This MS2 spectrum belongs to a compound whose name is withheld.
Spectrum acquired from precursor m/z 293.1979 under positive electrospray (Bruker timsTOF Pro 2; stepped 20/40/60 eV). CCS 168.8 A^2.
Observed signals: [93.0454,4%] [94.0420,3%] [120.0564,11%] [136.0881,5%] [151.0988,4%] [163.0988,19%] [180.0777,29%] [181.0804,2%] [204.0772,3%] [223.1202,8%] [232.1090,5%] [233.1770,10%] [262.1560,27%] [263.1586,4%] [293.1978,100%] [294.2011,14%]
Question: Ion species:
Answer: [M+H]+
Question: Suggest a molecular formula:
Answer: C15H24N4O2
Question: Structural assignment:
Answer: C1C(C(C)(C)C)N(C)CCN1c1ccnc(C(=O)OC)n1
